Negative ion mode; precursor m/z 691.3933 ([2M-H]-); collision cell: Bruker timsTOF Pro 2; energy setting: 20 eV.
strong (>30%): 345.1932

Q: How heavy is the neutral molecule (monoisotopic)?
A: 346.2005
Q: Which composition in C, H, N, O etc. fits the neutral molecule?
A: C18H26N4O3
Q: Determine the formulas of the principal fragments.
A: 345.1932 C18H25N4O3-
Q: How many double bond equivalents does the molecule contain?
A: 8
